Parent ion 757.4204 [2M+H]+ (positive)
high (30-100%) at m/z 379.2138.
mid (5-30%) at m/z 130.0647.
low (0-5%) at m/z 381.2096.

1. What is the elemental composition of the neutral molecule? C22H26N4O2
2. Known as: N-ethyl-3-(2-{ethyl[(1H-indol-5-yl)methyl]amino}acetamido)benzamide
3. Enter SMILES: CCNC(=O)c1cccc(NC(=O)CN(CC)Cc2ccc3[nH]ccc3c2)c1
4. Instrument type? Bruker timsTOF Pro 2
5. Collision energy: 20 eV
6. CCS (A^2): 271.7
